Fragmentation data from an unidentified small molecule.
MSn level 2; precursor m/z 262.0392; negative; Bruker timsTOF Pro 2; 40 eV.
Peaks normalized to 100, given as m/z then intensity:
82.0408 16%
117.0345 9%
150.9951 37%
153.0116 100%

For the [M-H]- case the neutral comes to 262.0392 + 1.0073 = 263.0465 Da.
Q: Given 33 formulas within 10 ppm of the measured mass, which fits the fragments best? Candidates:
C9H13NO6S +0.4 ppm, 100%
C7H7F2N5O4 -0.5 ppm, 100%
C12H10ClN3O2 +1.2 ppm, 100%
C11H10N3O3P +1.9 ppm, 100%
C7H11Cl2N7 +4.5 ppm, 100%
The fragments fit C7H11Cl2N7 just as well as C12H10ClN3O2, but the true formula is C12H10ClN3O2 (+1.2 ppm, RDBE 9).
Interpreting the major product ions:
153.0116 C8H6ClO-, loss of C4H3N3O
150.9951 C8H4ClO-, loss of C4H5N3O
117.0345 C8H5O-, loss of C4H4ClN3O
82.0408 C3H4N3-, loss of C9H5ClO2
Each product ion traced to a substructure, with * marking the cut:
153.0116 *C1Cc2cc(Cl)ccc2O1
150.9951 *C1Cc2cc(Cl)ccc2O1
117.0345 *c1ccc2c(c1)CC(*)O2
82.0408 *Nc1cn[nH]c1
Annotated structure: 5-chloro-N-(1H-pyrazol-4-yl)-2,3-dihydro-1-benzofuran-2-carboxamide (C12H10ClN3O2), O=C(Nc1cn[nH]c1)C1Cc2cc(Cl)ccc2O1
